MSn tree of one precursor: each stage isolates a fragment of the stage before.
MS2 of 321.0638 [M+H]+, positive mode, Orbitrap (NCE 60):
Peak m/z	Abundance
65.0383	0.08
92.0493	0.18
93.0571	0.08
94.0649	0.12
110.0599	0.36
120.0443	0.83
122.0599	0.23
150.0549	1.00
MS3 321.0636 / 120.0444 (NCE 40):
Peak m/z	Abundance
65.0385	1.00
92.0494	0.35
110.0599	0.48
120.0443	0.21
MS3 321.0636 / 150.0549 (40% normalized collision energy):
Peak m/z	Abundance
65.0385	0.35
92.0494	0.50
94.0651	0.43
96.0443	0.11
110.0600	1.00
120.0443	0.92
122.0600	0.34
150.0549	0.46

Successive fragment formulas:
C15H14ClN2O4+, minus C8H8ClNO3 gives C7H6NO+
C15H14ClN2O4+, minus C7H6ClNO2 gives C8H8NO2+
formula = C15H13ClN2O4
smiles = COC(=O)c1cccnc1COc1ccc(Cl)cc1C(N)=O
